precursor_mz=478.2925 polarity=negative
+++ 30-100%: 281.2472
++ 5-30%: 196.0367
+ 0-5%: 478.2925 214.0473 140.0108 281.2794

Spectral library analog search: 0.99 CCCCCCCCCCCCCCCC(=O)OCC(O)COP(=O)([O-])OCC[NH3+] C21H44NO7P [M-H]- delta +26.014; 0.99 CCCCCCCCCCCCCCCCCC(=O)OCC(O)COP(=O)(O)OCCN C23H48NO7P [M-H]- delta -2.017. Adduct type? [M-H]-. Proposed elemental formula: C23H46NO7P. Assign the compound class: Lipids and lipid-like molecules / Glycerophospholipids. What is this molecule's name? LPE 18:1. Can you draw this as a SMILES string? CCCCCCCCC=CCCCCCCCC(=O)OCC(O)COP(=O)(O)OCCN. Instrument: Orbitrap ID-X. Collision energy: NCE 30%.
